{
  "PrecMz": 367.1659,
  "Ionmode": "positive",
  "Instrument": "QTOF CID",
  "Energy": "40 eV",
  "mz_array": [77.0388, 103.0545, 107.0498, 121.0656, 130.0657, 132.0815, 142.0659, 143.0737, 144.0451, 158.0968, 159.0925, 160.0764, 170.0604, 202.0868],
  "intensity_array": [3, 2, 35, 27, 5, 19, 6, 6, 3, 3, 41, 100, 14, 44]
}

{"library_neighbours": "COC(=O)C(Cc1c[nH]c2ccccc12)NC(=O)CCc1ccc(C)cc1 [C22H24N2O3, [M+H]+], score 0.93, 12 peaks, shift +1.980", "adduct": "[M+H]+", "formula": "C21H22N2O4", "precursor_ion": "C21H23N2O4+", "fragments": "202.0868 C12H12NO2+, 170.0604 C11H8NO+, 160.0764 C10H10NO+, 159.0925 C10H11N2+, 142.0659 C10H8N+, 132.0815 C9H10N+, 121.0656 C8H9O+, 107.0498 C7H7O+", "diagnostic_ions": "159.0925 = tryptophan immonium; 130.0657 = indolylmethyl (quinolinium); 77.0388 = phenyl", "name": "methyl (2S)-2-[3-(2-hydroxyphenyl)propanamido]-3-(1H-indol-3-yl)propanoate", "smiles": "COC(=O)C(Cc1c[nH]c2ccccc12)NC(=O)CCc1ccccc1O"}
